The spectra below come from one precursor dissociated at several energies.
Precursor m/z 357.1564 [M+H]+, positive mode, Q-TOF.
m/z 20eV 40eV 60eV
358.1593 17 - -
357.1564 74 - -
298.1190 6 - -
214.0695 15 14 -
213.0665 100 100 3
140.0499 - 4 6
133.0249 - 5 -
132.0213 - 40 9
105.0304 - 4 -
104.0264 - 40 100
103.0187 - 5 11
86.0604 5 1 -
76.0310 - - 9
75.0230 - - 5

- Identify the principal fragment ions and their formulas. 213.0665 C12H9N2O2+, 103.0187 C7H3O+
- What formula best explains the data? C18H20N4O4
- Assigned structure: CNC(=O)C1CN(C(=O)c2ccc(-c3nc(C4CC4)no3)cc2)CCO1
